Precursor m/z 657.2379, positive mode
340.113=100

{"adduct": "[2M+Na]+", "formula": "C15H18F3NO3", "instrument": "Bruker timsTOF Pro 2", "collision_energy": "stepped 20/40/60 eV", "ccs": "234.4"}
